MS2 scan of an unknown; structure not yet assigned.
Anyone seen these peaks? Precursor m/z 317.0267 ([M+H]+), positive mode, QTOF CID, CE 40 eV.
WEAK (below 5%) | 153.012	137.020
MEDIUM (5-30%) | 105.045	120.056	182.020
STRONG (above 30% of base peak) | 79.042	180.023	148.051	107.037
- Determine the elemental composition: C14H9ClN4OS
- Predicted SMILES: O=C(Nc1nc(-c2cccc(Cl)c2)ns1)c1ccncc1
- Annotated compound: N-[3-(3-chlorophenyl)-1,2,4-thiadiazol-5-yl]pyridine-4-carboxamide
